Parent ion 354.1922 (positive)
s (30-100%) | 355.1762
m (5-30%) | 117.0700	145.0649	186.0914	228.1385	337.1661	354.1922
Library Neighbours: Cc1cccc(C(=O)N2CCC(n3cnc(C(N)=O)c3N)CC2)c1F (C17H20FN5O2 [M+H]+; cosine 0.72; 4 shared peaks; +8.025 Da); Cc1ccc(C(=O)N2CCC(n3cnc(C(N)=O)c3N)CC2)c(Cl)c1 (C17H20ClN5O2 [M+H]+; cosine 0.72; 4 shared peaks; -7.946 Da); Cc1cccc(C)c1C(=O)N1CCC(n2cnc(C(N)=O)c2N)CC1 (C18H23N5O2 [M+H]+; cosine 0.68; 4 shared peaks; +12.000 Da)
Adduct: [M+H]+
Candidate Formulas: C19H23N5O2 (-0.7 ppm), C10H25FN9O2P (-1.0 ppm), C12H28FN7S2 (+5.0 ppm); 17 CHNOPSFCl formulas within 5 ppm
Formula: C19H23N5O2
Smiles: NC(=O)c1ncn(C2CCN(C(=O)C3(c4ccccc4)CC3)CC2)c1N
Instrument: Orbitrap ID-X
Collision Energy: 20% (normalized)
